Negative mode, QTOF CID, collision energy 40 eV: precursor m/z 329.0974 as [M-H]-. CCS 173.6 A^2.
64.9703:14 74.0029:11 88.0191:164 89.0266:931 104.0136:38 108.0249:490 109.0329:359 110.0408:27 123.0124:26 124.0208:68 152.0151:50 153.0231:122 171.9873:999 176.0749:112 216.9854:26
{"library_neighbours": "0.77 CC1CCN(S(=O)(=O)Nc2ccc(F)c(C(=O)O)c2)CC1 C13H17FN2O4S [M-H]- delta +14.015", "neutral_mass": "330.1050", "formula": "C14H19FN2O4S", "fragments": "171.9873 C6H3FNO2S-; 108.0249 C6H3FN-; 88.0191 C6H2N-", "smiles": "CN(C1CCCCC1)S(=O)(=O)Nc1ccc(F)c(C(=O)O)c1"}
